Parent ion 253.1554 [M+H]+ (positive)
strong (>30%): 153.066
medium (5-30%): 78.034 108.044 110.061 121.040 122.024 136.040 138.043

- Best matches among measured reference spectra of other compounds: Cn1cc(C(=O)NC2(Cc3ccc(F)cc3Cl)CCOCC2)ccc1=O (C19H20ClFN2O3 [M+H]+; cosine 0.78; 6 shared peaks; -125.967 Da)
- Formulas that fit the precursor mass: C13H20N2O3 (+2.9 ppm), C11H25O4P (-3.7 ppm), C13H23ClF2 (+9.9 ppm); 10 CHNOPSFCl formulas within 10 ppm
- Best-fit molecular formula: C13H20N2O3
- What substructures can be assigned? amide; alcohol; methoxy; pyridine
- Deduced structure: COc1ccc(C(=O)NC(C)(CO)C(C)C)cn1
- Instrument: Bruker timsTOF Pro 2
- Collision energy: 40 eV
- Collision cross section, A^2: 163.1
